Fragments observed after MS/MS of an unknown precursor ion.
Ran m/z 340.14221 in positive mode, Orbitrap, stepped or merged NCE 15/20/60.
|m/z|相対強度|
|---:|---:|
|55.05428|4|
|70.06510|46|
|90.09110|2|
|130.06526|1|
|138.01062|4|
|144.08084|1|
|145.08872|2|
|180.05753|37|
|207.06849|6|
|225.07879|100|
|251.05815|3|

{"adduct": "[M+H]+", "formula": "C16H22ClN3O3", "smiles": "CCC(CO)NC(=O)NC1CCCN(c2ccccc2Cl)C1=O"}
